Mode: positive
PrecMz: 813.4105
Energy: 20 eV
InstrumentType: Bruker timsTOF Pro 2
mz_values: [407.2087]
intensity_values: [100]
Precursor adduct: [2M+H]+
Which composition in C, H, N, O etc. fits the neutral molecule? C23H26N4O3
Equivalents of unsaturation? 13
